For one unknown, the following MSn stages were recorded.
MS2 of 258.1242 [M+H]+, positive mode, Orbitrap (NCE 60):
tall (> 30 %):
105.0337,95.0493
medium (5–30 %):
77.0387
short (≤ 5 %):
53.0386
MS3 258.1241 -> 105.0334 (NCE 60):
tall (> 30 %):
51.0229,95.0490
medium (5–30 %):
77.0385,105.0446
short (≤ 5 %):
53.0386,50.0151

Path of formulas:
C14H16N3O2+ -(C7H11N3O)-> C7H5O+
Formula	C14H15N3O2
Smiles	Cc1nnc(C2CCCN2C(=O)c2ccccc2)o1
